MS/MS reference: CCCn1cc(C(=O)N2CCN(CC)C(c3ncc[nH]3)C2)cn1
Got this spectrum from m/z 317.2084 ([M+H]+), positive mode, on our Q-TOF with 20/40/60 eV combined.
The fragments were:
69.0448:3 95.0242:75 97.0762:3 111.0918:8 112.0998:10 137.0713:100 249.1716:99 317.2087:20
